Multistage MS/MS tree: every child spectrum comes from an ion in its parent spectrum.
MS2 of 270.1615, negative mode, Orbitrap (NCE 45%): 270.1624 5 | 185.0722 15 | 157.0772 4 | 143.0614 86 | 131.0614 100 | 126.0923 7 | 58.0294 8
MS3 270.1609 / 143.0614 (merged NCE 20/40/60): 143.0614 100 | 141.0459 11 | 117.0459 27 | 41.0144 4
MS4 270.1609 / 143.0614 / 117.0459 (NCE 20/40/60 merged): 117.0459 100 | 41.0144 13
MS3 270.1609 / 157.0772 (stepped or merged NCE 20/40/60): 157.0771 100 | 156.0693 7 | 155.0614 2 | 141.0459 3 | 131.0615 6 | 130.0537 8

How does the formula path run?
C16H20N3O-, minus C7H13NO gives C9H7N2-, minus C2H2 gives C7H5N2-
C16H20N3O-, minus C6H11NO gives C10H9N2-
adduct	[M-H]-
formula	C16H21N3O
smiles	O=C(CCCc1nc2ccccc2[nH]1)NC1CCCC1
